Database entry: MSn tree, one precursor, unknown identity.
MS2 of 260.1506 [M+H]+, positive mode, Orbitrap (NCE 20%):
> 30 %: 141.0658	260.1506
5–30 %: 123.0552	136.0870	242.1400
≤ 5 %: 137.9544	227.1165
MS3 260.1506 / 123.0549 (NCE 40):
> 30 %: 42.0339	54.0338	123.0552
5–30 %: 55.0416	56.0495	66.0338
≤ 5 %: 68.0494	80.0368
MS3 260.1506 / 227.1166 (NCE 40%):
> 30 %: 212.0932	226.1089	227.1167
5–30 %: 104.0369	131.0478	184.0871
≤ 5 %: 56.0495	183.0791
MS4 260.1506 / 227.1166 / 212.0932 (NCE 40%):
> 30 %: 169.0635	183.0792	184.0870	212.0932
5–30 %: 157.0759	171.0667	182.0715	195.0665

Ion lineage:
C13H18N5O+, minus C7H11N3 gives C6H7N2O+
C13H18N5O+, minus CH5O gives C12H13N5+, minus CH3 gives C11H10N5+
formula	C13H17N5O
smiles	Cc1cc(C(=O)Nc2cccnc2N(C)C)nn1C
